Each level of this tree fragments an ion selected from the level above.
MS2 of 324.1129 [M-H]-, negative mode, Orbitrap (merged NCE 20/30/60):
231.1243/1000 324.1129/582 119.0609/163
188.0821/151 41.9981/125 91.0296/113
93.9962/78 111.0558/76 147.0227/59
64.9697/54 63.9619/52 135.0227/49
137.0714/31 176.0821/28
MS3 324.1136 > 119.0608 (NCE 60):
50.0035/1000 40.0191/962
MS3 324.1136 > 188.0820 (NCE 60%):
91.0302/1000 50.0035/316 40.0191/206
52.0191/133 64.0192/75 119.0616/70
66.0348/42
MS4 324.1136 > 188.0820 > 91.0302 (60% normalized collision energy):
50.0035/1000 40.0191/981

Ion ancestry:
C13H18N5O3S- -(C6H11N3O3S)-> C7H7N2-
Deduce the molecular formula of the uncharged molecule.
C13H19N5O3S
SMILES:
CNS(=O)(=O)N1CCN(C(=O)c2ccnc(C3CC3)n2)CC1
